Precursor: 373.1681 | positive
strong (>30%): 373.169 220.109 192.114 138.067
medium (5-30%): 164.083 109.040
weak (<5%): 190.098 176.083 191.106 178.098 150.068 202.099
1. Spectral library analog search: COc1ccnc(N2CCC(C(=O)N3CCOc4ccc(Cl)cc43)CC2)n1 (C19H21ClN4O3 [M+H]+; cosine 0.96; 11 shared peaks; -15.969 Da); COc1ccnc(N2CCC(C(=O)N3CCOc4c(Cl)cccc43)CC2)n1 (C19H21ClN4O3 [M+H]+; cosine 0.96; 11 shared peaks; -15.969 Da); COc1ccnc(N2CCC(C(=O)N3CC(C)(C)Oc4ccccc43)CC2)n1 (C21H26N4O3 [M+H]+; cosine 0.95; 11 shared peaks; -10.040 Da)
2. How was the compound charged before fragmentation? [M+H]+
3. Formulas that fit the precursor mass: C12H27ClFN6O2P (+0.7 ppm), C19H21FN4O3 (+2.8 ppm), C19H30ClO3P (-3.5 ppm); 83 CHNOPSFCl formulas within 10 ppm
4. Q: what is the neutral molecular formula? C19H21FN4O3
5. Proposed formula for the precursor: C19H22FN4O3+
6. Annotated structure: C1CC(C(=O)N2CCOc3ccc(F)cc32)CCN1c1nccc(OC)n1
7. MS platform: Bruker timsTOF Pro 2
8. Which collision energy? stepped 20/40/60 eV
9. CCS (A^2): 188.3
